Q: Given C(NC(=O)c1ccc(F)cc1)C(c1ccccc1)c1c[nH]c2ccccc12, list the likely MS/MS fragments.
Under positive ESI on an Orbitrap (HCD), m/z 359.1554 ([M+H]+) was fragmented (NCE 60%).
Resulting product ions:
INTENSE (>30%)	103.0538; 123.0238
MODERATE (5-30%)	142.0649; 220.1122
FAINT (<5%)	113.0394; 115.0539; 118.0648; 204.0807; 205.0885
